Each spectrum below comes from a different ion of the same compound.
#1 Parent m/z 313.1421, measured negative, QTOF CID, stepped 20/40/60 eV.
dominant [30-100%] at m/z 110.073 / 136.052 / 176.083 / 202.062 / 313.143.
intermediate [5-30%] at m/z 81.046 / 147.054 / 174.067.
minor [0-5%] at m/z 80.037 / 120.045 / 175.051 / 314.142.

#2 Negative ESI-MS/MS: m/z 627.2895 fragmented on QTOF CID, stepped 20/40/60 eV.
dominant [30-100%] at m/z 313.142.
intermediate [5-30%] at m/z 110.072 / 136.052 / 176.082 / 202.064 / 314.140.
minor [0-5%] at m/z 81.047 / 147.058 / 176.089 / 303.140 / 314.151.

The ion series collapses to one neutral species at 314.1494 from 313.1421 as [M-H]-, 314.1484 from 627.2895 as [2M-H]-.
1. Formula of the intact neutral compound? C15H18N6O2
2. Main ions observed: from the [2M-H]- precursor, 313.142 C15H17N6O2-, 202.064 C10H8N3O2-, 176.082 C9H10N3O-, 136.052 C6H6N3O-, 110.072 C5H8N3-
3. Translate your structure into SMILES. Cc1nc2cc(=O)[nH]n2c(C)c1CC(=O)NCCc1ncc[nH]1
